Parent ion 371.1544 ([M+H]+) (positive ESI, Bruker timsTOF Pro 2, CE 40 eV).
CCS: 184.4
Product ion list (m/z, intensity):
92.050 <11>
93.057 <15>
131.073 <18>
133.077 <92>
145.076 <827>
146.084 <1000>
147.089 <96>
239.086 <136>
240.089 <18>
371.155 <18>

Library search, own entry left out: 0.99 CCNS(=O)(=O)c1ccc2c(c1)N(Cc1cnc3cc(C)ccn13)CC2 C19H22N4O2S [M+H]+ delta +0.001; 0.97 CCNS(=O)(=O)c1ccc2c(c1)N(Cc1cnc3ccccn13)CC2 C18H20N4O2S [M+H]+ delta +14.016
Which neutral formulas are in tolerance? C20H28Cl2O2 (+1.3 ppm), C19H22N4O2S (+2.1 ppm), C13H27ClN4O4S (+8.0 ppm); 91 CHNOPSFCl formulas within 10 ppm
Suggest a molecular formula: C19H22N4O2S
Assign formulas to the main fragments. 146.084 C9H10N2+, 145.076 C9H9N2+, 133.077 C8H9N2+
2D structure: Cc1ccc2ncc(CN3CCc4ccc(S(=O)(=O)N(C)C)cc43)n2c1
